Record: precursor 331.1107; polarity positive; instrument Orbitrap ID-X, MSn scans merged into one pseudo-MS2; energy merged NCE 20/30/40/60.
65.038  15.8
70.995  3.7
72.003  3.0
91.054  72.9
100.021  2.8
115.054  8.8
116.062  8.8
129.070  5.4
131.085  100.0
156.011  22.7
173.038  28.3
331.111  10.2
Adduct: [M+H]+
Candidate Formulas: C17H18N2O3S (-1.2 ppm), C8H20FN6O3PS (-1.5 ppm), C10H15FN8O2S (+3.5 ppm); 37 CHNOPSFCl formulas within 5 ppm
Formula: C17H18N2O3S
Precursor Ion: C17H19N2O3S+
Diagnostic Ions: 91.054 = benzyl/tropylium
Smiles: C(NC(=O)C1CCCc2ccccc21)c1nc(C)c(C(=O)O)s1
